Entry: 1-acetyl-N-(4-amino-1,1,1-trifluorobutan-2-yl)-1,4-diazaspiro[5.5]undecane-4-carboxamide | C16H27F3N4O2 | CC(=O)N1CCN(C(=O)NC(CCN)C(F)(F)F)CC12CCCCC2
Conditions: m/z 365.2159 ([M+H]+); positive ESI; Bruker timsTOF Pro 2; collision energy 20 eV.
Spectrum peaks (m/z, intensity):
+++ [over 30%] at m/z 365.216 [C16H28F3N4O2+], 197.165 [C11H21N2O+].
++ [5 to 30%] at m/z 180.139 [C11H18NO+], 86.060 [C4H8NO+].
+ [up to 5%] at m/z 348.190 [C16H25F3N3O2+].
CCS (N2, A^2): 178.4
